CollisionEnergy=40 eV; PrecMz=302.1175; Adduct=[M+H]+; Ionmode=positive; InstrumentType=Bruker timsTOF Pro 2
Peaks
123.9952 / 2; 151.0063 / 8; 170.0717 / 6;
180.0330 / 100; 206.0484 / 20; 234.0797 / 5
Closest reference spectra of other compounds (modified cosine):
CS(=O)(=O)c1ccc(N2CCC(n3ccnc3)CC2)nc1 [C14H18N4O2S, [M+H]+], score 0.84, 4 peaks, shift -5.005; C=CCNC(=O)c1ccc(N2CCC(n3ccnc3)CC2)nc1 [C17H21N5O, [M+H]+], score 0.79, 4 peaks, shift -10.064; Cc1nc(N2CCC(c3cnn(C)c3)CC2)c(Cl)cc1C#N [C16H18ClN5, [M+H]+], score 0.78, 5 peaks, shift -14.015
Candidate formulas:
C11H17FN5O2P (-0.6 ppm), C12H17ClFN5O (-1.1 ppm), C15H16ClN5 (+2.7 ppm), C11H22Cl2FN3O (-7.2 ppm); 42 CHNOPSFCl formulas within 10 ppm
Provide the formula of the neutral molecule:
C15H16ClN5
Formula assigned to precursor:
C15H17ClN5+
Identify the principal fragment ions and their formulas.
234.0797 C12H13ClN3+; 206.0484 C10H9ClN3+; 180.0330 C8H7ClN3+; 170.0717 C10H8N3+; 151.0063 C7H4ClN2+
What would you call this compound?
5-chloro-6-[4-(1H-imidazol-1-yl)piperidin-1-yl]-2-methylpyridine-3-carbonitrile
Top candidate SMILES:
Cc1nc(N2CCC(n3ccnc3)CC2)c(Cl)cc1C#N
